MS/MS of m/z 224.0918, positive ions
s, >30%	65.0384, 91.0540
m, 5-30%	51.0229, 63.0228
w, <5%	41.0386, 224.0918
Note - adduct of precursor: [M+H]+. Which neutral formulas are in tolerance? C11H13NO4 (+0.3 ppm), C9H15F2NOS (+1.3 ppm), C8H14FNO5 (-4.8 ppm); 4 CHNOPSFCl formulas within 5 ppm. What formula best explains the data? C11H13NO4. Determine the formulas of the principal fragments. 91.0540 C7H7+. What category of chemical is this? Organic acids and derivatives > Carboxylic acids and derivatives. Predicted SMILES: NC(CC(=O)OCc1ccccc1)C(=O)O. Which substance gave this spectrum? H-Asp(OBzl)-OH. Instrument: Orbitrap ID-X, MSn scans merged into one pseudo-MS2. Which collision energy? stepped or merged NCE 15/20/40/60.
